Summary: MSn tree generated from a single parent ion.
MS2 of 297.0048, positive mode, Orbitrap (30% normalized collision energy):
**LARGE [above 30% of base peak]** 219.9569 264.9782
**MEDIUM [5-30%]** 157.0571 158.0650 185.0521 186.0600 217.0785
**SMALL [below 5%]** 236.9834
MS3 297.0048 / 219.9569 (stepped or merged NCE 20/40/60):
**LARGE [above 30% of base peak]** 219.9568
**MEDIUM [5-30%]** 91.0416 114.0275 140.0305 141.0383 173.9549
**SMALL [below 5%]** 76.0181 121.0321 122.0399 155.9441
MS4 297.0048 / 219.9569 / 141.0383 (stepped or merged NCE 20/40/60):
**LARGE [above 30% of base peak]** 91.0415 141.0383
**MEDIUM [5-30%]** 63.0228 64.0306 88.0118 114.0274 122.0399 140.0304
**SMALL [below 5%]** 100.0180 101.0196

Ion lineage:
C9H12BrF2N2O2+, minus C2H7NO2 gives C7H5BrF2N+, minus Br gives C7H5F2N+
Which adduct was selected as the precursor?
[M+H]+
Assigned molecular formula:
C9H11BrF2N2O2
Proposed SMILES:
COC(=O)c1cc(Br)cn1CC(F)(F)CN
